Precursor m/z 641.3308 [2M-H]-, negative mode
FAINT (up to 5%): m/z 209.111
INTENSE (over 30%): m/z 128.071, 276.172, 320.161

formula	C16H23N3O4
smiles	O=C(O)CC1CCCN1C(=O)CCc1nc(C2CCCC2)no1
instrument	Bruker timsTOF Pro 2
collision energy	40 eV
ccs	250.5
